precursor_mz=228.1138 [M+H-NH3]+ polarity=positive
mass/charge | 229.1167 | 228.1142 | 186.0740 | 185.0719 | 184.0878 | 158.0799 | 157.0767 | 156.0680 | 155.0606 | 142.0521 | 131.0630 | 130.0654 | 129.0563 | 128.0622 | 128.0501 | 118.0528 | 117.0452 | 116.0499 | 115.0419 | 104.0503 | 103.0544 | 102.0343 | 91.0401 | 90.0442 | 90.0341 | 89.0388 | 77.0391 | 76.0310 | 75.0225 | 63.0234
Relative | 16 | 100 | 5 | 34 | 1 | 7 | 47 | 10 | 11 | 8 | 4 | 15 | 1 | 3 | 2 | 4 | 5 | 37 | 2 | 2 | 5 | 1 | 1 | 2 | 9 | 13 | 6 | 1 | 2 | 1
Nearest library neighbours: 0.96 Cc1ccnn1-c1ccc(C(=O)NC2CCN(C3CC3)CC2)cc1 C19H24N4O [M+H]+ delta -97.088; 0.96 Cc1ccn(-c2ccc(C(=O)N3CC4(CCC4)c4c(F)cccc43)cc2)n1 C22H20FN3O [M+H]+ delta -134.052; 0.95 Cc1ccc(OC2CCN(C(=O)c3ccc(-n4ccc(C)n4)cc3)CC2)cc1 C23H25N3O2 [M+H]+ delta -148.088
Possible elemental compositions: C13H16N4O (+2.7 ppm), C11H21N2O2P (-4.1 ppm), C7H18F2N4O3 (-6.7 ppm), C8H16F4N4 (+8.0 ppm); 9 CHNOPSFCl formulas within 10 ppm
State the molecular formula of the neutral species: C13H16N4O
Exercise: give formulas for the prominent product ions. 185.0719 C11H9N2O+; 157.0767 C10H9N2+; 116.0499 C8H6N+
Substructures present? amide, primary amine, benzene ring, pyrazole
In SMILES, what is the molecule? Cc1ccn(-c2cccc(C(=O)NCCN)c2)n1
Instrument: Bruker timsTOF Pro 2
Collision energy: 20/40/60 eV combined
CCS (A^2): 153.9
